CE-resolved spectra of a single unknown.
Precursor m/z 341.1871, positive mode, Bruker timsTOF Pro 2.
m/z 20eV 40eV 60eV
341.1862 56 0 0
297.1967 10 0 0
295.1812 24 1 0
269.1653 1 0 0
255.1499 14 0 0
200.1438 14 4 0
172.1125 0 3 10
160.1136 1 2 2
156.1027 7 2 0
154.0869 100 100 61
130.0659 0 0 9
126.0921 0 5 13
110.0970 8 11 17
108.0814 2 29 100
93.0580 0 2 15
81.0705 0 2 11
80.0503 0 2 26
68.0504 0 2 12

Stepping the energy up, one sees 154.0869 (C8H12NO2+) lose its lead to 108.0814 (C7H10N+).
Question: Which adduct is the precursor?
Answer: [M+H]+
Question: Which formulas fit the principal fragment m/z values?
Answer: 295.1812 C19H23N2O+; 255.1499 C16H19N2O+; 200.1438 C14H18N+; 154.0869 C8H12NO2+; 126.0921 C7H12NO+; 110.0970 C7H12N+; 108.0814 C7H10N+; 93.0580 C6H7N+
Question: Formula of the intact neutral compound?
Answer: C20H24N2O3
Question: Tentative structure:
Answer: O=C(O)C1CCC(C(=O)N2CC3(CCC3)c3ccccc32)N1C1CC1
